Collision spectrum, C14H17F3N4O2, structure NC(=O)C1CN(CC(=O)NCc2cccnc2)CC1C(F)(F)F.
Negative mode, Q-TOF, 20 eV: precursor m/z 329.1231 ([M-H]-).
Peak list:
269.1044  100 [C14H13N4O2-], 289.1109  79 [C14H14FN4O2-], 135.0558  15 [C7H7N2O-], 164.0830  14 [C8H10N3O-], 309.1165  12 [C14H15F2N4O2-], 242.0932  9 [C13H12N3O2-], 226.0979  6 [C13H12N3O-], 133.0398  3 [C7H5N2O-], 241.1102  3, 200.0829  3 [C11H10N3O-], 329.1224  2 [C14H16F3N4O2-]
CCS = 170.6
